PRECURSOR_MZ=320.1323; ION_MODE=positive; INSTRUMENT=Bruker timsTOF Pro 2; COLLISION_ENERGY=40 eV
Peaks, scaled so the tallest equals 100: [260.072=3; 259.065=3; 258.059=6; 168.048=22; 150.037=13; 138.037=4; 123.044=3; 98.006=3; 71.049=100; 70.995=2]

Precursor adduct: [M+H]+. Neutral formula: C17H21NO3S. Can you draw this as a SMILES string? CCCOc1ccc(OCc2csc(C3CCCO3)n2)cc1.
